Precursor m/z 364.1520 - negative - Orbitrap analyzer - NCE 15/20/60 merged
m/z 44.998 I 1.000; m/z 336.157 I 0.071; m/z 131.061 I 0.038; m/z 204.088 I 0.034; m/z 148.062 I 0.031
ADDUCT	[M+HCOO]-
NEUTRAL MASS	319.1545
FORMULA	C17H17N7
PRECURSOR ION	C18H18N7O2-
FRAGMENTS	148.062 C6H6N5-; 131.061 C8H7N2-
SMILES	Cc1cc(N2CC(n3c(C)nc4ccccc43)C2)n2ncnc2n1
